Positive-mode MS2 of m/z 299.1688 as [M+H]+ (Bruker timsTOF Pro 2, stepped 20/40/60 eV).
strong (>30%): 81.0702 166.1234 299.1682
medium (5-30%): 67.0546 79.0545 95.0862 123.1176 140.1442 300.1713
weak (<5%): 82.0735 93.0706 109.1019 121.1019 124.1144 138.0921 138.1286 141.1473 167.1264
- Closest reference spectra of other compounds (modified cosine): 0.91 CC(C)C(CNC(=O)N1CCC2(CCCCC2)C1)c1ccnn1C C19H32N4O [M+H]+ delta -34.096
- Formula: C14H20F2N4O
- Annotated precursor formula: C14H21F2N4O+
- Identify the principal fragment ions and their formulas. 166.1234 C10H16NO+, 140.1442 C9H18N+, 81.0702 C6H9+
- What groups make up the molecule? urea; piperidine; pyrazole
- Write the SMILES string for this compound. O=C(Nc1cnn(C(F)F)c1)N1CCC2(CCCC2)CC1
